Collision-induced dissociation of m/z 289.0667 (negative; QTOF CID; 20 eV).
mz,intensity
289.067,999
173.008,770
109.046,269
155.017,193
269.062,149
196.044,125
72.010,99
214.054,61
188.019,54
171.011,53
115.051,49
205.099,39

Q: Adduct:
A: [M-H]-
Q: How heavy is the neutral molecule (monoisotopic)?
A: 290.0737
Q: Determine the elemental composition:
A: C11H15FN2O4S
Q: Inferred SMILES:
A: Cc1ccc(S(=O)(=O)NCC(=O)NCCO)c(F)c1
